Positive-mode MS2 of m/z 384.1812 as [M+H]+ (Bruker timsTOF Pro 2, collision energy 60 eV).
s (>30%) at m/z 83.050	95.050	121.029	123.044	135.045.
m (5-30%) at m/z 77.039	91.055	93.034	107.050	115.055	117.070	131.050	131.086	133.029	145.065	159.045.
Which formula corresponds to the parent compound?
C22H25NO5
Structure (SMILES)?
CN(CC1COc2ccccc2O1)C(=O)c1ccccc1OCC1CCCO1
Which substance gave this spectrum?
N-[(2,3-dihydro-1,4-benzodioxin-2-yl)methyl]-N-methyl-2-[(oxolan-2-yl)methoxy]benzamide
